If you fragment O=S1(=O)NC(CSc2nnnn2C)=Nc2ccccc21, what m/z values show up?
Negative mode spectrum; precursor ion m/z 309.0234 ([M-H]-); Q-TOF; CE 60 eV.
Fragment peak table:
117.046 <999> "C7H5N2-", 161.018 <682> "C8H5N2S-", 132.032 <86>, 134.007 <83> "C7H4NS-", 115.030 <67> "C7H3N2-", 107.037 <59>, 194.015 <55>, 130.053 <52> "C8H6N2-", 116.037 <50> "C7H4N2-", 224.979 <42> "C8H5N2O2S2-", 84.986 <41> "C2HN2S-", 91.043 <31>, 90.035 <27>, 181.007 <24> "C7H5N2O2S-"
CCS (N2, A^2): 160.9
